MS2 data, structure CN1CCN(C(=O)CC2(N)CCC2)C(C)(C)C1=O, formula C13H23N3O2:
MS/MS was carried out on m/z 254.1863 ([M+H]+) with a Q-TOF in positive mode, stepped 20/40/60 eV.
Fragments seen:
- Large, over 30%: 70.066 [C4H8N+]	115.123 [C6H15N2+]	141.103 [C7H13N2O+]	143.118 [C7H15N2O+]	237.160 [C13H21N2O2+]	254.187 [C13H24N3O2+]
- Medium, 5 to 30%: 84.081 [C5H10N+]	86.061 [C4H8NO+]	95.050 [C6H7O+]	100.076 [C5H10NO+]	126.092 [C7H12NO+]	152.108 [C9H14NO+]	169.098 [C8H13N2O2+]	185.129 [C9H17N2O2+]
- Small, up to 5%: 112.076 [C6H10NO+]	125.108 [C7H13N2+]
